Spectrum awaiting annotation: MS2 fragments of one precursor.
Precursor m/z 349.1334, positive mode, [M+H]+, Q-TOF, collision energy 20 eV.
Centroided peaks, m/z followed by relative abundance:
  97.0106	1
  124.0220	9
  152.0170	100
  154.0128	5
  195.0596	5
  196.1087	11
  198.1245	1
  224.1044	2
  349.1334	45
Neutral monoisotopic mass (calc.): 348.1256
Looking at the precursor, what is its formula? C16H21N4O3S+
Formula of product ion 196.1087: C9H14N3O2+
Molecular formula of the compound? C16H20N4O3S
Elucidated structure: CC(C)c1nnc(C2CN(C(=O)c3scnc3C3CC3)CCO2)o1
So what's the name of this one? 4-(4-cyclopropyl-1,3-thiazole-5-carbonyl)-2-[5-(propan-2-yl)-1,3,4-oxadiazol-2-yl]morpholine
